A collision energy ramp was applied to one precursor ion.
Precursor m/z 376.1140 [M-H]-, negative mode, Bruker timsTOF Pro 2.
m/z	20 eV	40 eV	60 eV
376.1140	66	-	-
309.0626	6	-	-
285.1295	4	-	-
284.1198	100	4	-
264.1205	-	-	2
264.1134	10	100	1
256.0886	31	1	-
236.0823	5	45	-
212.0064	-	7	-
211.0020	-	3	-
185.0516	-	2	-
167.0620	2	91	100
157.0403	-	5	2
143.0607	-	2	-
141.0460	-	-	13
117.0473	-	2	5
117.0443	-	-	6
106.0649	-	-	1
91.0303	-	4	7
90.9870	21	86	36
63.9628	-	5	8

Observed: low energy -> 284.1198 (C16H15FN3O-) base peak; high energy -> 167.0620 (C11H7N2-) base peak.
What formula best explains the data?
C18H20FN3O3S
Propose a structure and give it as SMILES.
CC1(C)CN(C(=O)c2cccnc2Nc2ccccc2F)CCS1(=O)=O
